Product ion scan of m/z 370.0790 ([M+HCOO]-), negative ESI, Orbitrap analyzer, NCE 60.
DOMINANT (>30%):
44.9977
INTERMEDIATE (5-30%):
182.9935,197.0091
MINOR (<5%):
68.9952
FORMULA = C12H15ClF3N3O2
PRECURSOR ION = C13H16ClF3N3O4-
FRAGMENTS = 197.0091 C6H5ClF3N2-, 182.9935 C5H3ClF3N2-, 68.9952 CF3-
SMILES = Cc1c(Cl)c(C(F)(F)F)nn1CC(=O)NCC1CCCO1
NAME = 2-[4-chloro-5-methyl-3-(trifluoromethyl)-1H-pyrazol-1-yl]-N-(tetrahydro-2-furanylmethyl)acetamide
